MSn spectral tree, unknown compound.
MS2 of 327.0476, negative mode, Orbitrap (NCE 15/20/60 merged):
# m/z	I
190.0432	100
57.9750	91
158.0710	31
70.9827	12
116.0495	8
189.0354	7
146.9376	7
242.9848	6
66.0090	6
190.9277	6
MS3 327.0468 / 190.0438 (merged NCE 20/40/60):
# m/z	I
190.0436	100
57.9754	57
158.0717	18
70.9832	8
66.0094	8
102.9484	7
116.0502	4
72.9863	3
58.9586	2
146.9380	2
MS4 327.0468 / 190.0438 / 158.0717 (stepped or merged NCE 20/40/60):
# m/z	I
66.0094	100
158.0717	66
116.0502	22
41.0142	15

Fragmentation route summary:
C16H12ClN4S-, minus C7H4ClN gives C9H8N3S-, minus S gives C9H8N3-
- In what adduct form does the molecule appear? [M-H]-
- Candidate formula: C16H13ClN4S
- Canonical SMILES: n1nc(Cc2ccccc2)n2c1SC(c1ccccc1Cl)N2
